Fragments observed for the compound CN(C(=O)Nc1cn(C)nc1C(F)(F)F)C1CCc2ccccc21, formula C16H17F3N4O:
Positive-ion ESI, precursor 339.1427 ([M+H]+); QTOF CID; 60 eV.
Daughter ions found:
HIGH: 117.0703 [C9H9+]	163.0621 [C7H7N4O+]	115.0547 [C9H7+]	91.0545 [C7H7+] | MID: 148.0386	146.0526 [C5H6F2N3+]	172.0330 [C6H4F2N3O+] | LOW: 123.0428	136.0509 [C6H6N3O+]	135.0675
Ion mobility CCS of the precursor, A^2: 170.0
